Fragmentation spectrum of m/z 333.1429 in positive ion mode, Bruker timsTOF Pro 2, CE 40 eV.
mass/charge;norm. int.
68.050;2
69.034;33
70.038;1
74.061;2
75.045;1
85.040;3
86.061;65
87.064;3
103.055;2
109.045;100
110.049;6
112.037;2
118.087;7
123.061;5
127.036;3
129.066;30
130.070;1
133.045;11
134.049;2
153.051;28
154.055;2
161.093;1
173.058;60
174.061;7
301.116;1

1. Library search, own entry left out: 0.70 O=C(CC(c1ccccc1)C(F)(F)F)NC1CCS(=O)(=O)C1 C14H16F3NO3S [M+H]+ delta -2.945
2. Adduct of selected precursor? [M+H]+
3. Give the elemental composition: C15H19F3N2O3
4. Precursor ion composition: C15H20F3N2O3+
5. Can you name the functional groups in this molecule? methoxy, urea, benzene ring, trifluoromethyl
6. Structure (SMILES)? COC1COCC1NC(=O)NC(C)(c1ccccc1)C(F)(F)F
